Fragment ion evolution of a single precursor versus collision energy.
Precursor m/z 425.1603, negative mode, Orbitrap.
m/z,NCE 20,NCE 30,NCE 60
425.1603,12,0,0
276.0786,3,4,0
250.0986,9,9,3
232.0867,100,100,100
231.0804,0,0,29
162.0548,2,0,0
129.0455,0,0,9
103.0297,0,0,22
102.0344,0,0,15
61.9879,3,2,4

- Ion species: [M-H]-
- Identify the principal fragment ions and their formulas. 102.0344 C7H4N-
- Top-ranked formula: C25H22N4O3
- Connectivity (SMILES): COc1cc(CNC(=O)c2cnc(-c3ccccc3)nc2-c2ccncc2)cc(OC)c1
